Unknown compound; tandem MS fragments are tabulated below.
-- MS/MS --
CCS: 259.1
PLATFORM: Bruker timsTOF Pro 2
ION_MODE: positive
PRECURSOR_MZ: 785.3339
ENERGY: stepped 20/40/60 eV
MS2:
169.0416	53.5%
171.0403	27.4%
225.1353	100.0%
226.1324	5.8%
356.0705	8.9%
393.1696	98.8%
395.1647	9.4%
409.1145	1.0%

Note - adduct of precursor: [2M+H]+
Composition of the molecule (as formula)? C19H25ClN4O3
What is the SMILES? COc1ccc(C(C)NC2CCN(c3cc(=O)n(C)c(=O)n3C)C2)c(Cl)c1
